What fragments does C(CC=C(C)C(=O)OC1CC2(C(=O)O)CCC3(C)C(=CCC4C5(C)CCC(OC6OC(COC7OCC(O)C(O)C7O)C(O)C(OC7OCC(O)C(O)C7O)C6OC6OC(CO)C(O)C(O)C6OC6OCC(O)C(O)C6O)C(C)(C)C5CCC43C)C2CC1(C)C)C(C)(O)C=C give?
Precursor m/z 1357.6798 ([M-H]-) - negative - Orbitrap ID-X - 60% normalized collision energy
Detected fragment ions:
{113.024, 1.000} {85.029, 0.620} {71.013, 0.619} {471.346, 0.503}
